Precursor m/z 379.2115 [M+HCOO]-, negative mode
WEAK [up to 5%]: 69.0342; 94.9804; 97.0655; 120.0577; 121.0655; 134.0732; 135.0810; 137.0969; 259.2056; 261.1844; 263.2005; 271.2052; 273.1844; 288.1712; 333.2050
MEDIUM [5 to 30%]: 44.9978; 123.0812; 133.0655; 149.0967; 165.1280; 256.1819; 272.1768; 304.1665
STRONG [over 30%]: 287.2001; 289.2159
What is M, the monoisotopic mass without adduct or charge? 334.2144. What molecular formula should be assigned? C20H30O4. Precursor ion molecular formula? C21H31O6-. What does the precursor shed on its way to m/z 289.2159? C2H2O4. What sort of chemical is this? Organoheterocyclic compounds > Naphthofurans. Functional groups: lactone, alcohol. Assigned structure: C1=C2C(C)C3CCC4C(C)(C)CCC(O)C4(C)C3CC2(O)OC1=O. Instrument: Orbitrap ID-X. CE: NCE 60%.
